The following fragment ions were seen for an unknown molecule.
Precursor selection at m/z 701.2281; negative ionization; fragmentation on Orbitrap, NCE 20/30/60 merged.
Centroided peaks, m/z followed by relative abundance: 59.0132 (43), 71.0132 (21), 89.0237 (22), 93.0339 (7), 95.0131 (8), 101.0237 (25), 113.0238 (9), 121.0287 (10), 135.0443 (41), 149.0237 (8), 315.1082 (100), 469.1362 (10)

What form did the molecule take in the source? [M-H]-. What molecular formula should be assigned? C31H42O18. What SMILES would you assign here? C1=C(C(=O)OC)C(CC(=O)OCC2OC(OCCc3ccc(O)c(O)c3)C(O)C(O)C2O)C(=CC)C(OC2OC(CO)C(O)C(O)C2O)O1. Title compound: Neonuezhenide.
